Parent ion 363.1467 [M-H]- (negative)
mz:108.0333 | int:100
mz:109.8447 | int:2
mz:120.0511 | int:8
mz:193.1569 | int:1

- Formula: C20H20N4O3
- Structural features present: methoxy; urea; benzene ring; pyridine
- Please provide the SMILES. COc1ccc(NC(=O)NCc2ccc(OCc3cccnc3)cc2)cn1
- Instrument: Bruker timsTOF Pro 2
- Energy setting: 60 eV
- CCS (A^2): 206.6
